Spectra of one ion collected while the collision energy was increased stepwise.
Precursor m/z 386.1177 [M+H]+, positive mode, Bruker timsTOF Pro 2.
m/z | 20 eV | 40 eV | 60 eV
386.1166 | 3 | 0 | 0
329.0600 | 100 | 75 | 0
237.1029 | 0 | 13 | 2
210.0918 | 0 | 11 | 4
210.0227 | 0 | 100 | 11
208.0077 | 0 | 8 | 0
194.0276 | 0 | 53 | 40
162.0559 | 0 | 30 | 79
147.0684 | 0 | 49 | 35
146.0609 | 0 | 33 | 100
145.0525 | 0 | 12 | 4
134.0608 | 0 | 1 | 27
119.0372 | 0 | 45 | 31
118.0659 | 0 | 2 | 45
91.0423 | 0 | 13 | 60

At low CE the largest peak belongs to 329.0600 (C16H13N2O4S+); by high CE, 146.0609 (C9H8NO+) is largest.
Assigned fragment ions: 329.0600 C16H13N2O4S+, 210.0227 C9H8NO3S+, 194.0276 C9H8NO2S+, 147.0684 C9H9NO+, 146.0609 C9H8NO+, 145.0525 C9H7NO+, 134.0608 C8H8NO+, 119.0372 C7H5NO+. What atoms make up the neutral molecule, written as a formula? C19H19N3O4S. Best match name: N-cyclopropyl-3-(2-oxo-1,2,3,4-tetrahydroquinoline-6-sulfonamido)benzamide. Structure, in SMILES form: O=C1CCc2cc(S(=O)(=O)Nc3cccc(C(=O)NC4CC4)c3)ccc2N1.
